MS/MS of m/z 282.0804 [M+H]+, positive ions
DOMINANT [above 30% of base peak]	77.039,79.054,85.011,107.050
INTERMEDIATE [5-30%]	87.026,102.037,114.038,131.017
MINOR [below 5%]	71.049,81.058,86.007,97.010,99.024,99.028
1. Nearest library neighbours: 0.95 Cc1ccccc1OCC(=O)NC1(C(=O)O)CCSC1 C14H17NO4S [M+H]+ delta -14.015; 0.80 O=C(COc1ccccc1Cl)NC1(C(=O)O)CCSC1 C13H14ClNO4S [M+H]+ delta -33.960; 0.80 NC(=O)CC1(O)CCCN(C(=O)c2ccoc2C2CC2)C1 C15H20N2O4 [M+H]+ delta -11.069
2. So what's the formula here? C13H15NO4S
3. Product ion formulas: 107.050 C7H7O+, 79.054 C6H7+, 77.039 C6H5+
4. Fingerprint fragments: 77.039 = phenyl
5. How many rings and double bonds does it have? 7
6. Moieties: carboxylic acid, amide, thioether, benzene ring
7. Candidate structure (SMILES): O=C(COc1ccccc1)NC1(C(=O)O)CCSC1
8. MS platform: Bruker timsTOF Pro 2
9. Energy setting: 40 eV
10. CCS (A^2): 161.1
